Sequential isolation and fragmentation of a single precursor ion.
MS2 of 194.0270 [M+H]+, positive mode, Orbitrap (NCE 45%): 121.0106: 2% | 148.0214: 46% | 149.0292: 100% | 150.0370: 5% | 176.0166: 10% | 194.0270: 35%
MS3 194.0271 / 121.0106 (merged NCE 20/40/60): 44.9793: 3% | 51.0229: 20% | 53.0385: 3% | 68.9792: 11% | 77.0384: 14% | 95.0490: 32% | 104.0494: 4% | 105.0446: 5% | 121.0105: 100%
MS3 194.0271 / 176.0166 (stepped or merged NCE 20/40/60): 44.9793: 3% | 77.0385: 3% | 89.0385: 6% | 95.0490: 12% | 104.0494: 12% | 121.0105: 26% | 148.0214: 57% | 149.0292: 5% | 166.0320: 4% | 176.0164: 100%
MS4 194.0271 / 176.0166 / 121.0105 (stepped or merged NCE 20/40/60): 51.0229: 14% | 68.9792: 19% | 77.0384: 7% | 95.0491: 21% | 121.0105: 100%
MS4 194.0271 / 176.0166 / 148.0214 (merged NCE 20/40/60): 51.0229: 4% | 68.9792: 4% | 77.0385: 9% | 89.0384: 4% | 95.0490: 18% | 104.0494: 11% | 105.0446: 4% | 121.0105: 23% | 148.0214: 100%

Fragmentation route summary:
C9H8NO2S+, minus H2O gives C9H6NOS+, minus C2HNO gives C7H5S+
C9H8NO2S+, minus H2O gives C9H6NOS+, minus CO gives C8H6NS+
Question: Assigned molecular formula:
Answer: C9H7NO2S
Question: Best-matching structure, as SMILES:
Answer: O=C(O)Cc1ccc2ncsc2c1
